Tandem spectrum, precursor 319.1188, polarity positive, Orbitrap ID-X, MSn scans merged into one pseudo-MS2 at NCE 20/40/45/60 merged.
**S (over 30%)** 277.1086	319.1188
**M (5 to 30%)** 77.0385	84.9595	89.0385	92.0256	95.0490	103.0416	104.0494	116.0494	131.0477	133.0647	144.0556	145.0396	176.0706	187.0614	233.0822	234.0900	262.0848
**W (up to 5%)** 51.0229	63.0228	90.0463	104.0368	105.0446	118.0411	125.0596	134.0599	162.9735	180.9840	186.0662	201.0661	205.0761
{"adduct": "[M+H]+", "formula": "C18H14N4O2", "diagnostic_ions": "77.0385 = phenyl", "rdbe": "14", "smiles": "COc1cccc(-c2cc(=O)n3[nH]c(-c4ccccc4)nc3n2)c1"}
